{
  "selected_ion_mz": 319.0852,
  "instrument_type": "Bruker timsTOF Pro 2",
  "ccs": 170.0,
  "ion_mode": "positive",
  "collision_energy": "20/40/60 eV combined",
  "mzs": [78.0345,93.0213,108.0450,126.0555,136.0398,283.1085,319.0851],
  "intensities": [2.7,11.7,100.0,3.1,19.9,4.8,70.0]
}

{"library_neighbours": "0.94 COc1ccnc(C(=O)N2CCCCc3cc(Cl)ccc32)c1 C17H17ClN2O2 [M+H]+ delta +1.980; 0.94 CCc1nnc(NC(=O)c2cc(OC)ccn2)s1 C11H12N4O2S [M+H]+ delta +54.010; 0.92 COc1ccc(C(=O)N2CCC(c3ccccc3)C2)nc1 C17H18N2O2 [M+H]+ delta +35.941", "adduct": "[M+H]+", "candidate_formulas": "C16H15ClN2O3 (+2.5 ppm), C10H16F2O9 (+5.3 ppm), C10H13F2N6O2P (-8.3 ppm); 76 CHNOPSFCl formulas within 10 ppm", "formula": "C16H15ClN2O3", "groups": "amide; methoxy; benzene ring; pyridine; aryl chloride", "smiles": "COc1ccnc(C(=O)N2CC(C)Oc3c(Cl)cccc32)c1"}
